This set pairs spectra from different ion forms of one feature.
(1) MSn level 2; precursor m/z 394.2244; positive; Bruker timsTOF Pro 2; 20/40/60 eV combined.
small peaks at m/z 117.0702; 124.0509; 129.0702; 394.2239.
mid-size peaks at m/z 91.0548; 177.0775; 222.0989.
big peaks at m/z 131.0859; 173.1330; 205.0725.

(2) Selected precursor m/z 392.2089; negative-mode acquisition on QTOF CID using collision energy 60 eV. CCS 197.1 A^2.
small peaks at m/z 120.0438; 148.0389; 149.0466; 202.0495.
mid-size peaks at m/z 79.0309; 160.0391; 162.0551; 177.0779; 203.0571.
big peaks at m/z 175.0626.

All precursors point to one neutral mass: 393.2171 from 394.2244 as [M+H]+, 393.2162 from 392.2089 as [M-H]-.
What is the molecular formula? C22H27N5O2
For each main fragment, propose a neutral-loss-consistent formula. from the [M-H]- precursor, 203.0571 C9H7N4O2-, 177.0779 C8H9N4O-, 175.0626 C8H7N4O-, 149.0466 C6H5N4O-
Top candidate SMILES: CC(C)c1ccc2c(c1)C(NC(=O)CCc1nc3c(cnn3C)c(=O)[nH]1)CCC2
